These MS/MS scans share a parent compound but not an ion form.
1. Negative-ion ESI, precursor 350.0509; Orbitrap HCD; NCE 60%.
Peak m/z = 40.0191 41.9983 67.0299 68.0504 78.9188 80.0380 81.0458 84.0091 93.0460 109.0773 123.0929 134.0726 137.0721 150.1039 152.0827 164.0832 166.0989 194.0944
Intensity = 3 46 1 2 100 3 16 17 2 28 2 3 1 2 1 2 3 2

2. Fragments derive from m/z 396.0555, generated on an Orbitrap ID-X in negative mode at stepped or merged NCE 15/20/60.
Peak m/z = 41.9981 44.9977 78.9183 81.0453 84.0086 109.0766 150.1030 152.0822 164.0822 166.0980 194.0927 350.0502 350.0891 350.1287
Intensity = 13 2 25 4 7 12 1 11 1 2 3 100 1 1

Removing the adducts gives 351.0582 from 350.0509 as [M-H]-; 351.0573 from 396.0555 as [M+HCOO]-.
{"formula": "C15H18BrN3O2", "fragments": "from the [M+HCOO]- precursor, 350.0502 C15H17BrN3O2-; 152.0822 C7H10N3O-; 109.0766 C6H9N2-; 78.9183 Br-; 41.9981 CNO-", "smiles": "c1ccc(C(O)CNC(=O)c2cc(CCC)[nH]n2)cc1Br"}
